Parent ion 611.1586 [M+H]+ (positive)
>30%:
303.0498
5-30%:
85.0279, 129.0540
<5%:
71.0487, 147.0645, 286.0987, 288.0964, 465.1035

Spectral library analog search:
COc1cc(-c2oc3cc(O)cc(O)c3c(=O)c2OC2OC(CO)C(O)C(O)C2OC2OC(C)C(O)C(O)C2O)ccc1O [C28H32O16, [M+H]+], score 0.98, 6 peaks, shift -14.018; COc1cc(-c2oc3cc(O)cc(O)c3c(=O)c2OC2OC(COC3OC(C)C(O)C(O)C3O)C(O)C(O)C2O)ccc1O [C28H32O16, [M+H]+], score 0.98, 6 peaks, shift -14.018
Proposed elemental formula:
C27H30O16
What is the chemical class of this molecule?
Phenylpropanoids and polyketides > Flavonoids > Flavonoid glycosides
NP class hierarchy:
Shikimates and Phenylpropanoids > Flavonoids
What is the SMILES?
CC1OC(OCC2OC(Oc3c(-c4ccc(O)c(O)c4)oc4cc(O)cc(O)c4c3=O)C(O)C(O)C2O)C(O)C(O)C1O
Identified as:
RUTIN
Which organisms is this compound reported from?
Hypericum perforatum, Styphnolobium japonicum, Vitis vinifera and 667 more
Instrument:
Orbitrap ID-X
Collision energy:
15% (normalized)
